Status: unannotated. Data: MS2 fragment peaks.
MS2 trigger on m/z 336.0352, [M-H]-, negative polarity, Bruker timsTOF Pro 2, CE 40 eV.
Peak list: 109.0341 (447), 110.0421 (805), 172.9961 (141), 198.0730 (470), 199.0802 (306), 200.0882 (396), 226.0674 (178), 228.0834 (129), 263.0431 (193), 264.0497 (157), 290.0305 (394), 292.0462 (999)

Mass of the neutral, [M-H]- basis: 336.0352 + 1.0073 = 337.0425 Da
Taking C15H12FNO5S from the 100 candidates at 10 ppm (+1.3 ppm error, RDBE 10).
Observed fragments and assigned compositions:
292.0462 C14H11FNO3S-, loss of carbon dioxide (CO2)
290.0305 C14H9FNO3S-, loss of formic acid (or H2O + CO) (CH2O2)
264.0497 C13H11FNO2S-, loss of C2O3
263.0431 C13H10FNO2S-, loss of C2HO3
110.0421 C6H5FN-, loss of C9H6O5S
Parts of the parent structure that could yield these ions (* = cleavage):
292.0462 *c1cc(F)ccc1NS(=O)(=O)c1ccc2c(c1)COC2
290.0305 *c1cc(F)ccc1NS(=O)(=O)c1ccc2c(c1)COC2
110.0421 *Nc1ccc(F)cc1*
The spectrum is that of 2-(1,3-dihydro-2-benzofuran-5-sulfonamido)-5-fluorobenzoic acid, C15H12FNO5S, SMILES O=C(O)c1cc(F)ccc1NS(=O)(=O)c1ccc2c(c1)COC2.
